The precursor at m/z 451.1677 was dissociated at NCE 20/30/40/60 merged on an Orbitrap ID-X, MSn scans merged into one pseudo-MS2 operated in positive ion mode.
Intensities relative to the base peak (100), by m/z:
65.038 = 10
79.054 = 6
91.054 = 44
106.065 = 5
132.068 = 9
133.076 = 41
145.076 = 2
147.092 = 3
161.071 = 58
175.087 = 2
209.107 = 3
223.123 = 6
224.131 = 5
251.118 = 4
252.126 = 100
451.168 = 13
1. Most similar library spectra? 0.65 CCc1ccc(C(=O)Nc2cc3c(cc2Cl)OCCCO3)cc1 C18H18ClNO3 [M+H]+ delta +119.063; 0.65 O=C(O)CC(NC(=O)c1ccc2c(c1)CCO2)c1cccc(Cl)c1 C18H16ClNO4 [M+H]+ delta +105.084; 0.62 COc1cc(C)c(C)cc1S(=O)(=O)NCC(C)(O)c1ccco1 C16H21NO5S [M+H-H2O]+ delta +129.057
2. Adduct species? [M+H]+
3. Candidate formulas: C14H26ClF3N6O5 (-0.2 ppm), C10H24F6N8O3S (+1.8 ppm), C25H26N2O4S (-2.0 ppm), C21H29ClF2O6 (-3.7 ppm), C15H35N2O7PS2 (-4.2 ppm); 127 CHNOPSFCl formulas within 5 ppm
4. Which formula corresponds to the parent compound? C25H26N2O4S
5. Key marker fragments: 91.054 = benzyl/tropylium
6. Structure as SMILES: C(C)Oc1ccc(C)cc1S(=O)(=O)Nc1ccc2c(c1)CCC(=O)N2Cc1ccccc1
